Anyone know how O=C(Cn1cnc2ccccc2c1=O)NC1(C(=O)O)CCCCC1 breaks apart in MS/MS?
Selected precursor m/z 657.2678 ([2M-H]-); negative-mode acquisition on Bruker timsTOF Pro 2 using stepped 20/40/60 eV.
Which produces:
142.0880 14
145.0413 10
159.0563 17
284.1406 9
328.1308 100
